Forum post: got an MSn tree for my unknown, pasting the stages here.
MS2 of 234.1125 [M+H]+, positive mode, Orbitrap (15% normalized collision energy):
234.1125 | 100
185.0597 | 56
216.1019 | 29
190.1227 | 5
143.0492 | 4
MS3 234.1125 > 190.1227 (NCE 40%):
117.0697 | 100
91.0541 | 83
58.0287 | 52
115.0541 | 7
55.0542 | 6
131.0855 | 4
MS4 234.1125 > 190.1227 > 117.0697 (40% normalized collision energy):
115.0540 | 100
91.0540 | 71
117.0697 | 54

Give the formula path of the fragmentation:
C13H16NO3+ -(CO2)-> C12H16NO+ -(C3H7NO)-> C9H9+
Question: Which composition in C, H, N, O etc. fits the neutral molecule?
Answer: C13H15NO3
Question: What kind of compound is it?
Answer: Piperidines
Question: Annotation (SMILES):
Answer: CN1C(=O)CCC(C(=O)O)C1c1ccccc1
Question: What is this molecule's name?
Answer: 1-methyl-6-oxo-2-phenylpiperidine-3-carboxylic acid
